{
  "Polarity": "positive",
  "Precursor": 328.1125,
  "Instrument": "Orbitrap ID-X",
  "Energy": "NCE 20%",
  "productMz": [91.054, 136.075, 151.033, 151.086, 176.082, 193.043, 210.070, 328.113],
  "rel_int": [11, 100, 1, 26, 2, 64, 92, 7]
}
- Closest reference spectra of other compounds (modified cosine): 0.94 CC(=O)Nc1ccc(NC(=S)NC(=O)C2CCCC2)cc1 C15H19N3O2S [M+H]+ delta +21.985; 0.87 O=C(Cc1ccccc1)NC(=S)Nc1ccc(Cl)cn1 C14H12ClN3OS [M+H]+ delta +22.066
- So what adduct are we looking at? [M+H]+
- Which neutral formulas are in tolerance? C11H16F3N3O5 (+3.1 ppm), C17H17N3O2S (+3.3 ppm), C9H18F5N3O2S (+3.8 ppm); 26 CHNOPSFCl formulas within 5 ppm
- Elemental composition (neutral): C17H17N3O2S
- Peak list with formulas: 210.070 C9H12N3OS+, 193.043 C9H9N2OS+, 151.086 C8H11N2O+, 136.075 C8H10NO+, 91.054 C7H7+
- Which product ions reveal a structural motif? 91.054 = benzyl/tropylium
- Putative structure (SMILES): c1ccc(NC(=S)NC(=O)Cc2ccccc2)cc1NC(C)=O
